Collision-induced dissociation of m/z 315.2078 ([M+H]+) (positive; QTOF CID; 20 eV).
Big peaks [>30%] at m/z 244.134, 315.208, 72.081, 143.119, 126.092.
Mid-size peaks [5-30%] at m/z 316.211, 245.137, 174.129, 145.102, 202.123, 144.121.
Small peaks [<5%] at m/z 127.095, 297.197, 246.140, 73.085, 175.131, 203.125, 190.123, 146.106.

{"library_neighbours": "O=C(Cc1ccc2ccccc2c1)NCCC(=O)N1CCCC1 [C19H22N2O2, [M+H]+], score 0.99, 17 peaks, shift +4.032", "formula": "C19H26N2O2", "fragments": "244.134 C15H18NO2+, 202.123 C13H16NO+, 174.129 C12H16N+, 145.102 C11H13+, 143.119 C7H15N2O+, 126.092 C7H12NO+, 72.081 C4H10N+", "neutral_losses": "C4H9N (pyrrolidine) to 244.134", "smiles": "O=C(Cc1ccc2c(c1)CCCC2)NCCC(=O)N1CCCC1", "name": "N-[3-oxo-3-(pyrrolidin-1-yl)propyl]-2-(5,6,7,8-tetrahydronaphthalen-2-yl)acetamide"}
